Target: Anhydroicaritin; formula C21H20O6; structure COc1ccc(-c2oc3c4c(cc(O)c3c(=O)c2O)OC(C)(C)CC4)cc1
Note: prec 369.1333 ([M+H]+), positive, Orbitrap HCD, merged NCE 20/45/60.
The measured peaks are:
<mass_to_charge>107.0128 135.0441 187.0755 243.0654 313.0710 369.1333</mass_to_charge>
<intensity>54 196 142 127 999 535</intensity>
<ann>"" "" "" "C14H11O4+" "C17H13O6+" "C21H21O6+"</ann>
